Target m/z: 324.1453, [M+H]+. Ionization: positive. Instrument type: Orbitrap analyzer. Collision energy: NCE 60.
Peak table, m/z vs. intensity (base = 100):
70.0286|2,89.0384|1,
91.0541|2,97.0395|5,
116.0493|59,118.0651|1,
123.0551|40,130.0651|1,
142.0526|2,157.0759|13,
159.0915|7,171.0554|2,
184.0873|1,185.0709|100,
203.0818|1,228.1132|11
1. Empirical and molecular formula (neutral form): C17H17N5O2
2. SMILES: Cn1nc(-c2ccccc2)cc1C(=O)NCCn1ncccc1=O
